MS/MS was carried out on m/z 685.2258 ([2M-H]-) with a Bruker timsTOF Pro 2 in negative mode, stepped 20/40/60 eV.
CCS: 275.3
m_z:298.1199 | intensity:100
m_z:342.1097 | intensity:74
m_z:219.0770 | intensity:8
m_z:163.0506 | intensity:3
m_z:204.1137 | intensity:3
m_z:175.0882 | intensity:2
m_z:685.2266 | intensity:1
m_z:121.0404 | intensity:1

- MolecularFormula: C17H17N3O5
- Which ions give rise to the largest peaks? 342.1097 C17H16N3O5-, 298.1199 C16H16N3O3-, 219.0770 C11H11N2O3-
- Which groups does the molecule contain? carboxylic acid, amide, pyridine, piperidine, furan
- Proposed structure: O=C(O)c1cccc(C(=O)NC2CCN(C(=O)c3ccoc3)CC2)n1
